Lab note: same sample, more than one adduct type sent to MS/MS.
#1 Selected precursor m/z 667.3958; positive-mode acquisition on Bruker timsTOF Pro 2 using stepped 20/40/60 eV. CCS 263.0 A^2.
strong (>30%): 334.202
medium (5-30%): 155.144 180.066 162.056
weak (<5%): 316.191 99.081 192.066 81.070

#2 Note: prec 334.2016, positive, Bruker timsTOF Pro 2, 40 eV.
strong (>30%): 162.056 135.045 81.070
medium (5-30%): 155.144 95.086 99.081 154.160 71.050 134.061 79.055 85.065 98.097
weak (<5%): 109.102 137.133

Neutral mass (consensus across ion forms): 333.1943 from 667.3958 as [2M+H]+, 333.1943 from 334.2016 as [M+H]+
FORMULA	C19H27NO4
FRAGMENTS	from the [M+H]+ precursor, 162.056 C9H8NO2+; 155.144 C10H19O+; 135.045 C8H7O2+; 95.086 C7H11+; 81.070 C6H9+
SMILES	CC(C)(C)C1OCCCC1CNC(=O)Cc1cccc(C(=O)O)c1
